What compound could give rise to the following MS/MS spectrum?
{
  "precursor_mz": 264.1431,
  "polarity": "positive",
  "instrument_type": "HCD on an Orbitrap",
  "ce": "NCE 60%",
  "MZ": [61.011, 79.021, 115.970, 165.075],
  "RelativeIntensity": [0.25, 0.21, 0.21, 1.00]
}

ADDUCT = [M+Na]+
FORMULA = C10H19N5O2
CLASS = Triazoles
NAME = Amicarbazone
SMILES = CC(C)c1nn(C(=O)NC(C)(C)C)c(=O)n1N
